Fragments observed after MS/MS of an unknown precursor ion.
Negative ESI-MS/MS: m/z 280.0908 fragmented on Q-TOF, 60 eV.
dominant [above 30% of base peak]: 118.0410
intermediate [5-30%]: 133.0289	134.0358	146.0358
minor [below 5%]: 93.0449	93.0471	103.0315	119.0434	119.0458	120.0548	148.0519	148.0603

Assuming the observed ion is [M-H]-, M is 280.0908 + 1.0073 = 281.0981 Da.
Elemental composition C13H13F2N3O2 (+1.8 ppm, RDBE 8), picked from 22 formulas within 10 ppm.
With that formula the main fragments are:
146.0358 C7H4N3O-, loss of C6H8F2O
134.0358 C6H4N3O-, loss of C7H8F2O
118.0410 C6H4N3-, loss of C7H8F2O2
Which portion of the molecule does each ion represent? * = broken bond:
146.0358 *N1CC(=O)Nc2cnccc21
Structure: O=C1CN(C(=O)CC2CC(F)(F)C2)c2ccncc2N1 (C13H13F2N3O2).
